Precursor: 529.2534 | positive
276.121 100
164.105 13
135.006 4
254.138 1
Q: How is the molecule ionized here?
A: [2M+Na]+
Q: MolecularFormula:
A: C13H19NO4
Q: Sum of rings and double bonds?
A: 5
Q: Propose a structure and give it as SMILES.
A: O=C(O)C1CC1C(=O)N(CC1CCOC1)C1CC1
Q: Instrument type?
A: Bruker timsTOF Pro 2
Q: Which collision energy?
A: 20/40/60 eV combined
Q: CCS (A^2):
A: 213.7
